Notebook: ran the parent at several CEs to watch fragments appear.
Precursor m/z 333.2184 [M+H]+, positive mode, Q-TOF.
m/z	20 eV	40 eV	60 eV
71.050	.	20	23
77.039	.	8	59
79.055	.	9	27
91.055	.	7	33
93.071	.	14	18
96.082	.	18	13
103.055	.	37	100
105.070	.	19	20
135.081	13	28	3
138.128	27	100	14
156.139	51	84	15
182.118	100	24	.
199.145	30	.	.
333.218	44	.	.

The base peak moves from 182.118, C10H16NO2+, at the lowest energy to 103.055, C8H7+, at the highest.
Write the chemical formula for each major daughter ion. 199.145 C10H19N2O2+; 182.118 C10H16NO2+; 156.139 C9H18NO+; 138.128 C9H16N+; 135.081 C9H11O+; 105.070 C8H9+; 103.055 C8H7+; 96.082 C6H10N+. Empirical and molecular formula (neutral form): C19H28N2O3. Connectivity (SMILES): c1ccccc1C(COC)NC(=O)N1CCC(C2CCCO2)CC1.
